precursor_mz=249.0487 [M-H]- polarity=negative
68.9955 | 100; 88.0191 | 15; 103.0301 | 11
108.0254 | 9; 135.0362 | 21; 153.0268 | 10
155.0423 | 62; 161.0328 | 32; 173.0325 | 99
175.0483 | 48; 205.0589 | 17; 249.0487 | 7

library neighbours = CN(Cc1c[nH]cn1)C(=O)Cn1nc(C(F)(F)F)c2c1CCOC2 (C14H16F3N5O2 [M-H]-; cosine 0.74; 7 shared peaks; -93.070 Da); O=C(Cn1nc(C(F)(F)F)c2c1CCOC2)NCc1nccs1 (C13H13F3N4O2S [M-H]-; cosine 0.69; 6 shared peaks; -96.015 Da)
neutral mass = 250.0565
formula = C9H9F3N2O3
fragments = 175.0483 C7H6F3N2-, 173.0325 C7H4F3N2-, 161.0328 C6H4F3N2-, 155.0423 C7H5F2N2-, 68.9955 CF3-
smiles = O=C(O)Cn1nc(C(F)(F)F)c2c1CCOC2
instrument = Orbitrap ID-X, MSn scans merged into one pseudo-MS2
collision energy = stepped or merged NCE 20/30/40/60
